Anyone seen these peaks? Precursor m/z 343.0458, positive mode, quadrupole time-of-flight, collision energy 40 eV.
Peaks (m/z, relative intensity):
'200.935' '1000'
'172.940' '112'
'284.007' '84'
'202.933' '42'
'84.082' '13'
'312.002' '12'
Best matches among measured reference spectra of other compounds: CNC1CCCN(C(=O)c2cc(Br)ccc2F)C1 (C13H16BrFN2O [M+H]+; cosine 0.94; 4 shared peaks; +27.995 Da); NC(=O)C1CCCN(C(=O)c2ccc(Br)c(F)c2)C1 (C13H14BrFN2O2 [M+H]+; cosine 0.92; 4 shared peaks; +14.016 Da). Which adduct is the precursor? [M+H]+. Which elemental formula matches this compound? C14H16BrFN2O2. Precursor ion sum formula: C14H17BrFN2O2+. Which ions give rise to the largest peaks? 284.007 C12H12BrFNO+; 200.935 C7H3BrFO+; 172.940 C6H3BrF+. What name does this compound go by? 1-(3-bromo-5-fluorobenzoyl)-N-methylpiperidine-3-carboxamide. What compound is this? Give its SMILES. Brc1cc(F)cc(C(=O)N2CCCC(C(=O)NC)C2)c1.
